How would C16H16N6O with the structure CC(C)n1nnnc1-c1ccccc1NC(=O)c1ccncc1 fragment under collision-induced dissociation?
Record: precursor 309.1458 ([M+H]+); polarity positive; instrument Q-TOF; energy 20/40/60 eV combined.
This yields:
high (above 30% of base peak): 79.0421, 211.0979, 224.0822, 266.1295, 309.1463
mid (5-30%): 78.0344, 106.0292, 196.0873, 209.0827, 239.0933, 253.1454, 267.1106
low (below 5%): 96.0448, 133.0658, 174.1031, 184.0875, 206.0720, 221.0826, 249.0891
